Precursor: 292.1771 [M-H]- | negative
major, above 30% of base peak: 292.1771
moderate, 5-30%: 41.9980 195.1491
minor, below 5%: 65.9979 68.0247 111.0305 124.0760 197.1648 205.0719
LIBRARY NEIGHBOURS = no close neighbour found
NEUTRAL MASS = 293.1852
CANDIDATE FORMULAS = C9H24ClN9 (+0.2 ppm), C13H27NO6 (+1.8 ppm), C14H23N5O2 (-2.7 ppm); 4 CHNOPSFCl formulas within 5 ppm
FORMULA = C14H23N5O2
SMILES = CC(C)C(C)NC(=O)C1CCN(C(=O)c2cn[nH]n2)CC1
INSTRUMENT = Orbitrap ID-X
COLLISION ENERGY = merged NCE 20/45/60
